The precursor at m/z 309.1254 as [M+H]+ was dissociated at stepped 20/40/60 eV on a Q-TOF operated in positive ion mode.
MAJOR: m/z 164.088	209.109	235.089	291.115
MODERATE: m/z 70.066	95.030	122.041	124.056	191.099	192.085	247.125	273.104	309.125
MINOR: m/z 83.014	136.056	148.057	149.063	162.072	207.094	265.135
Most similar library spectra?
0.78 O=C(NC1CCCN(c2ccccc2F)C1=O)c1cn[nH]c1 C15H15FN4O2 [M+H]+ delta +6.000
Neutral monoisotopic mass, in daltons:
308.1172
Which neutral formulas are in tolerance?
C15H17FN2O4 (+2.9 ppm), C9H19F3N2O6 (-4.5 ppm), C10H17F5N2O3 (+7.1 ppm); 44 CHNOPSFCl formulas within 10 ppm
Q: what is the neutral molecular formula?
C15H17FN2O4
Detected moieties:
carboxylic acid; amide; lactam; benzene ring; aryl fluoride
Give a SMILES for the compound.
CC(C(=O)O)C(=O)NC1CCCN(c2ccccc2F)C1=O
